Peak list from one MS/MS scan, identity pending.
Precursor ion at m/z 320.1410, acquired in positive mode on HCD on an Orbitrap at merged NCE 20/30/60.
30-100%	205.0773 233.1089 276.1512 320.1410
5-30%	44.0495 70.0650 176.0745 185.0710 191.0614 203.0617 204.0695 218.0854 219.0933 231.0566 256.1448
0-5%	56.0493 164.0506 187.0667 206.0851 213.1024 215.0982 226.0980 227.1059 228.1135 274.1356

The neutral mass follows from [M+H]+ as 320.1410 - 1.0073 = 319.1337 Da.
Q: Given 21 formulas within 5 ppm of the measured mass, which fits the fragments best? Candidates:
C17H22NO3P 0.0 ppm, 85%
C18H22ClNO2 -0.6 ppm, 81%
C8H20ClF2N7O2 +0.7 ppm, 86%
C16H18FN3O3 +1.6 ppm, 100%
C10H19FN7O2P +4.8 ppm, 73%
Preferred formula C16H18FN3O3 -- +1.6 ppm, RDBE 9, strongest fragment support.
Reading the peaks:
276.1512 C15H19FN3O+, loss of carbon dioxide (CO2)
256.1448 C15H18N3O+, loss of CHFO2
233.1089 C13H14FN2O+, loss of C3H5NO2
219.0933 C12H12FN2O+, loss of C4H7NO2
205.0773 C11H10FN2O+, loss of C5H9NO2
204.0695 C11H9FN2O+, loss of C5H10NO2
203.0617 C11H8FN2O+, loss of C5H11NO2
185.0710 C11H9N2O+, loss of C5H10FNO2
44.0495 C2H6N+, loss of C14H13FN2O3
Our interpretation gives norfloxacin (C16H18FN3O3): CCn1cc(C(=O)O)c(=O)c2cc(F)c(N3CCNCC3)cc21
Into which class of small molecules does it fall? Quinoline carboxylic acids
